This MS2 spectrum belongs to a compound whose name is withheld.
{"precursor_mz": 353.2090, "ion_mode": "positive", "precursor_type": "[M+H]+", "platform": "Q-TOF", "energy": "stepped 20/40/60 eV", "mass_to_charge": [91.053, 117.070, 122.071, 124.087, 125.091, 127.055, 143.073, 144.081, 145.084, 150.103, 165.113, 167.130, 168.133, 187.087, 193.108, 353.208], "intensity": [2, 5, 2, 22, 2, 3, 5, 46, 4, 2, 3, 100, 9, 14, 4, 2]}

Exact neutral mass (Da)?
352.2012
Which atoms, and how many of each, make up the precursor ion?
C19H25N6O+
What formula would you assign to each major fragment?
187.087 C11H11N2O+, 167.130 C8H15N4+, 144.081 C10H10N+, 143.073 C10H9N+, 124.087 C6H10N3+
Composition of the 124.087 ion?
C6H10N3+
Anyone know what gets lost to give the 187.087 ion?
C8H14N4
Elemental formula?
C19H24N6O
Hydrogen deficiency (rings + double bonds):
11
Annotated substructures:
aniline nitrogen; urea; benzene ring; indole; piperazine; pyrazole
Report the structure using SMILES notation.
Cc1cc(N2CCN(C(=O)NCCc3cc4ccccc4[nH]3)CC2)n[nH]1
